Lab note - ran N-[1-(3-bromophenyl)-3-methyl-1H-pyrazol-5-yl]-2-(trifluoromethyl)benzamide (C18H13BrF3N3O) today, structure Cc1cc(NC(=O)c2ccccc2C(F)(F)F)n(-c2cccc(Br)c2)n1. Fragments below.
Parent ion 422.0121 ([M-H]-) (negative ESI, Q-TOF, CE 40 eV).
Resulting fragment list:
78.919|10 [Br-]  145.027|100 [C7H4F3-]  275.978|10 [C11H7BrN3O-]  422.016|7 [C18H12BrF3N3O-]
Ion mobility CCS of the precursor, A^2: 186.2
